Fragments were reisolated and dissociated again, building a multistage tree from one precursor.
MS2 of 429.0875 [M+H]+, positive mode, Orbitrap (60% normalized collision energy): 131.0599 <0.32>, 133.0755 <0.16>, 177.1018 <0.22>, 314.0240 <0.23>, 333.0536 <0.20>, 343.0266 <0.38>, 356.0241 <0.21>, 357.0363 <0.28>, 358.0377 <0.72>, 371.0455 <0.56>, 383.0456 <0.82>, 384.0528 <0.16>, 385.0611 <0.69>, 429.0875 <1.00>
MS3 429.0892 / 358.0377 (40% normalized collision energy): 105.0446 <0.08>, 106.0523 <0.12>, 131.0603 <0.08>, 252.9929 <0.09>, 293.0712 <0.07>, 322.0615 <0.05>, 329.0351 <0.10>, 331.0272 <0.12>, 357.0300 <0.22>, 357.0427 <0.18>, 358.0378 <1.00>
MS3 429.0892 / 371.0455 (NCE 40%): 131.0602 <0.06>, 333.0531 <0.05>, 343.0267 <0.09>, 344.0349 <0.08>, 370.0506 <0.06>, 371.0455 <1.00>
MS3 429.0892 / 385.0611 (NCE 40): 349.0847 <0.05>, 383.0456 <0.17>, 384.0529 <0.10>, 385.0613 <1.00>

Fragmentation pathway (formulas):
C21H19Cl2N4O2+, minus CH10ClN gives C20H9ClN3O2+
C21H19Cl2N4O2+, minus C3H6O gives C18H13Cl2N4O+
C21H19Cl2N4O2+, minus C2H4O gives C19H15Cl2N4O+
Q: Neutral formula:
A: C21H18Cl2N4O2
Q: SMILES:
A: Cn1c(=O)c(-c2nc3ccc(N4CCOCC4)cc3[nH]2)c(Cl)c2cc(Cl)ccc21
